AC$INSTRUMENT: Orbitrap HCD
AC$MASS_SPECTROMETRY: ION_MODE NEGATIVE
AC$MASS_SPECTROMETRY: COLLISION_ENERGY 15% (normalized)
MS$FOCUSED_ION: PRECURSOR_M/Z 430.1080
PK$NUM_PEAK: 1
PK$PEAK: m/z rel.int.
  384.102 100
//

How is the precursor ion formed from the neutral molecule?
[M+HCOO]-
Which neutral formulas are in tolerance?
C19H19N3O4S (+0.4 ppm), C13H22Cl2F5N3 (-3.4 ppm), C16H26ClF2NOS2 (-3.7 ppm); 70 CHNOPSFCl formulas within 5 ppm
Which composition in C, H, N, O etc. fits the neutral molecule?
C19H19N3O4S
Annotation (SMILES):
O=C(NC1CC2CC1N(C(=O)Nc1ccc3c(c1)OCO3)C2)c1cccs1
